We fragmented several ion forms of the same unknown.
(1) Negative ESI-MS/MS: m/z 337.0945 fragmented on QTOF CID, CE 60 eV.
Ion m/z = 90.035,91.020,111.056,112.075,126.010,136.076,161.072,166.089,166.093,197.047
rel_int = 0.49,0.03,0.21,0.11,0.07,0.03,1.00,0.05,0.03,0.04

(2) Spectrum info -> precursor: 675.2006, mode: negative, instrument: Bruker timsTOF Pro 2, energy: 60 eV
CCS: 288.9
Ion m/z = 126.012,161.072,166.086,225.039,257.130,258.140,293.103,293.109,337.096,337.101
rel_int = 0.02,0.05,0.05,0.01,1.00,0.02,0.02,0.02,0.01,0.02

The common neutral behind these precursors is 338.1018 from 337.0945 as [M-H]-, 338.1039 from 675.2006 as [2M-H]-.
Formula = C16H19ClN2O4
Fragments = from the [M-H]- precursor, 197.047 C9H10ClN2O-, 126.010 C6H5ClN-, 112.075 C6H10NO-, 111.056 C5H7N2O-, 90.035 C6H4N-
Smiles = CC(NC(=O)C1CCCC1)C(=O)Nc1ccc(Cl)c(C(=O)O)c1
